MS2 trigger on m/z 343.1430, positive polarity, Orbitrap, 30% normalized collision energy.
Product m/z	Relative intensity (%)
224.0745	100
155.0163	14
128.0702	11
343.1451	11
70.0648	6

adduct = [M+H]+
formula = C14H22N4O4S
fragments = 224.0745 C11H14NO2S+; 155.0163 C7H7O2S+; 128.0702 C6H10NO2+
class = Carboxylic acids and derivatives / Amino acids, peptides, and analogues
name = Tame
smiles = COC(=O)C(CCCN=C(N)N)NS(=O)(=O)c1ccc(C)cc1
